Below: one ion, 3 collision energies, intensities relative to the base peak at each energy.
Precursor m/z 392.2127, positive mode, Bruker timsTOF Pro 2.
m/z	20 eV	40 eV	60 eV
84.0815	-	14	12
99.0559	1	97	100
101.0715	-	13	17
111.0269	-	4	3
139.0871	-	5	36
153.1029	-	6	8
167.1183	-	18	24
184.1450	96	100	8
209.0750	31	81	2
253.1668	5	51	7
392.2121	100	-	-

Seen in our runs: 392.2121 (C19H30N5O2S+) tops the low-energy scan, 99.0559 (C4H7N2O+) tops the high-energy scan.
adduct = [M+H]+
fragments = 253.1668 C12H21N4O2+; 209.0750 C10H13N2OS+; 184.1450 C9H18N3O+; 167.1183 C9H15N2O+; 139.0871 C7H11N2O+; 101.0715 C4H9N2O+; 99.0559 C4H7N2O+; 84.0815 C5H10N+
formula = C19H29N5O2S
smiles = O=C(NCCN1CCc2sccc2C1)N1CCC(N2CCCNC2=O)CC1
name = 4-(2-oxo-1,3-diazinan-1-yl)-N-(2-{4H,5H,6H,7H-thieno[3,2-c]pyridin-5-yl}ethyl)piperidine-1-carboxamide
